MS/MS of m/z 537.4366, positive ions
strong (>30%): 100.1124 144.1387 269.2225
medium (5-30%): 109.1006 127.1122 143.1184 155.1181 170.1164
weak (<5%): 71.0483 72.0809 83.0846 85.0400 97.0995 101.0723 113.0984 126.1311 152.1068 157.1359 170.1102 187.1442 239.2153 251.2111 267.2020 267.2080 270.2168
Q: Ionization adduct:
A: [2M+H]+
Q: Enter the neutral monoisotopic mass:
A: 268.2151
Q: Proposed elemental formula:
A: C15H28N2O2
Q: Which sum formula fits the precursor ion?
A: C30H57N4O4+
Q: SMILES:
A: CCC1(CNC(=O)NCC2CCOC2C(C)C)CC1
Q: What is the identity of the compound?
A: 3-[(1-ethylcyclopropyl)methyl]-1-{[(2R,3R)-2-(propan-2-yl)oxolan-3-yl]methyl}urea
Q: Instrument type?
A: Bruker timsTOF Pro 2
Q: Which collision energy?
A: 40 eV
Q: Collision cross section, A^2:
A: 244.4
